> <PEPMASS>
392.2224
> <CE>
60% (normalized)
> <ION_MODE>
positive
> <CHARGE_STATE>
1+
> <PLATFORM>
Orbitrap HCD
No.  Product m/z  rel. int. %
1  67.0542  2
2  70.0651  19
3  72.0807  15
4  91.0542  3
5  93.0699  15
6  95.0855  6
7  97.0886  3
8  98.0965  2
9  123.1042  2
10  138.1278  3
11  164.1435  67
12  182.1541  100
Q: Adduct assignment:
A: [M]+
Q: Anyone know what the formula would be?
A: C25H30NO3+
Q: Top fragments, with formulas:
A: 182.1541 C11H20NO+; 164.1435 C11H18N+; 93.0699 C7H9+; 72.0807 C4H10N+; 70.0651 C4H8N+
Q: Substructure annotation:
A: ester, alcohol, quaternary ammonium, benzene ring, piperidine, pyrrolidine
Q: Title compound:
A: Trospium
Q: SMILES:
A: c1ccc(C(O)(C(=O)OC2CC3CCC(C2)[N+]32CCCC2)c2ccccc2)cc1
